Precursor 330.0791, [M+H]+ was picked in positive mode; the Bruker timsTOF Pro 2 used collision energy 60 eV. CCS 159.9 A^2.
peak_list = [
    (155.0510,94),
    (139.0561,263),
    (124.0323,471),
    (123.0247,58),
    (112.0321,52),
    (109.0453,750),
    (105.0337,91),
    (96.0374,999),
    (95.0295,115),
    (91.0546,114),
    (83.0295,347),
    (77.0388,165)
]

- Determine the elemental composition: C12H15F4NO3S
- Functional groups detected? methoxy; sulfonamide; benzene ring; trifluoromethyl; aryl fluoride
- Structure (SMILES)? COc1ccc(S(=O)(=O)N(C)CCC(F)(F)F)c(C)c1F
- Compound: 3-fluoro-4-methoxy-N,2-dimethyl-N-(3,3,3-trifluoropropyl)benzene-1-sulfonamide
